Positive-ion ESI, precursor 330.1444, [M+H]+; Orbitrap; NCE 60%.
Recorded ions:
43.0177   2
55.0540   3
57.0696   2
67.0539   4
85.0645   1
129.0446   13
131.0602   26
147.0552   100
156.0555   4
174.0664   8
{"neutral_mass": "329.1376", "formula": "C17H19N3O4", "smiles": "O=C(O)CCN(C(=O)c1nccc2cccnc12)C1CCOCC1"}
